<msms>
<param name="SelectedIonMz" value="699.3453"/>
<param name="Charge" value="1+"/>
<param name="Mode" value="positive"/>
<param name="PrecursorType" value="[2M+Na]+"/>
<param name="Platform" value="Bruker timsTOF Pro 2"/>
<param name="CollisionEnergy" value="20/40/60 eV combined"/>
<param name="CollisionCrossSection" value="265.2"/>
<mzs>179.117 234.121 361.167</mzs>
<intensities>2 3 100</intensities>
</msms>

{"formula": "C16H26N4O2S", "groups": "lactam; urea; thiazole", "smiles": "CCCN1CCCN(C(=O)NCC(C)c2ncc(C)s2)CC1=O"}
